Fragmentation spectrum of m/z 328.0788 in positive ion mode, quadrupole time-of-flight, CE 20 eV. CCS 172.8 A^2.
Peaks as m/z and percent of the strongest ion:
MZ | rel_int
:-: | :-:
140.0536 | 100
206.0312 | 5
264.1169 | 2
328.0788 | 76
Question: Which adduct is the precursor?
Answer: [M+H]+
Question: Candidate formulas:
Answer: C13H17N3O3S2 (+1.2 ppm), C9H13F3N5O3P (+2.2 ppm), C10H10FN7O5 (-3.7 ppm), C12H14ClN5O4 (-5.8 ppm), C9H14F5NO6 (-8.0 ppm); 76 CHNOPSFCl formulas within 10 ppm
Question: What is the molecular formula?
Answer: C13H17N3O3S2
Question: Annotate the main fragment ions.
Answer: 206.0312 C7H12NO2S2+, 140.0536 C7H10NS+
Question: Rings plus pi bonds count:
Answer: 7
Question: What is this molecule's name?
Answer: 5-cyclopropyl-3-({[2-(propan-2-yl)-1,3-thiazol-4-yl]methanesulfonyl}methyl)-1,2,4-oxadiazole
Question: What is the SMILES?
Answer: C(C)(C)c1nc(CS(=O)(=O)Cc2noc(C3CC3)n2)cs1
